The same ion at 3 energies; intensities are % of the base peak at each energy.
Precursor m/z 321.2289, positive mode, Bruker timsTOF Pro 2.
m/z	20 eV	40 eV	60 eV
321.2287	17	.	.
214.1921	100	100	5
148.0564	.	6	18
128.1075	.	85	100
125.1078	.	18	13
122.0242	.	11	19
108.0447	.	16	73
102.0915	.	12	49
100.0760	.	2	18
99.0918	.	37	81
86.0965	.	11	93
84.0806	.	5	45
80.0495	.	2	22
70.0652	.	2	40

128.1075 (C7H14NO+) becomes the base peak at high energy, while 214.1921 (C11H24N3O+) holds that role at low energy.
Name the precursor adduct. [M+H]+. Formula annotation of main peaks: 214.1921 C11H24N3O+, 128.1075 C7H14NO+, 125.1078 C7H13N2+, 108.0447 C6H6NO+, 102.0915 C5H12NO+, 100.0760 C5H10NO+, 99.0918 C5H11N2+, 86.0965 C5H12N+. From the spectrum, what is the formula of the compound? C17H28N4O2. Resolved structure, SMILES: CCN1CCOC(CN2CCN(C(=O)c3[nH]ccc3C)CC2)C1.
